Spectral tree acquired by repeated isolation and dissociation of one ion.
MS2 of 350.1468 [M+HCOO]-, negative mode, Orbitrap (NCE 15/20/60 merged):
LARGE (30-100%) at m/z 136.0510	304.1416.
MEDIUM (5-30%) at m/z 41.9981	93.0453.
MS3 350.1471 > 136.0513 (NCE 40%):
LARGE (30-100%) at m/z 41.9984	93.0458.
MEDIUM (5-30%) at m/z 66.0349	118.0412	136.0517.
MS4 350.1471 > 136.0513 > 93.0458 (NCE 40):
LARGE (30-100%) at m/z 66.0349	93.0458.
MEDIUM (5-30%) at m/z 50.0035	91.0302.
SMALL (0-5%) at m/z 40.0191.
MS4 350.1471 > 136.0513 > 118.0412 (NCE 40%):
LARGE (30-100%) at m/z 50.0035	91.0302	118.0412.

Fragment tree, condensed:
C15H20N5O5- -(C9H14N2O4)-> C6H6N3O- -(CHNO)-> C5H5N2-
C15H20N5O5- -(C9H14N2O4)-> C6H6N3O- -(H2O)-> C6H4N3-
FORMULA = C14H19N5O3
SMILES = CCC(=O)N1CCC(NC(=O)Nc2ccc(C(N)=O)nc2)C1
